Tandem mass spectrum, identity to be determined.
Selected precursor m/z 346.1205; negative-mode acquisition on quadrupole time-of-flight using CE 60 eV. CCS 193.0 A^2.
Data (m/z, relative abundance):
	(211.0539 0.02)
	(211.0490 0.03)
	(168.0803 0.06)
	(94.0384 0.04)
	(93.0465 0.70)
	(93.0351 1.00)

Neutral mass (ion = [M-H]-): 346.1205 + 1.0073 = 347.1278 Da.
76 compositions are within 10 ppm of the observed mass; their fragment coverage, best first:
C20H17N3O3 +2.3 ppm, 100%
C12H21N5O5S +4.1 ppm, 100%
C14H19F2N3O5 -4.3 ppm, 100%
Rather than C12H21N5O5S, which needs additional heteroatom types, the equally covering C20H17N3O3 is selected (+2.3 ppm, RDBE 14).
Peak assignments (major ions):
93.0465 C5H5N2-, loss of C15H11NO3
93.0351 C6H5O-, loss of C14H11N3O2
This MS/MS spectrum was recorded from c1cccc(NC(=O)COc2ccc(C(=O)Nc3ccccn3)cc2)c1, which has the formula C20H17N3O3.
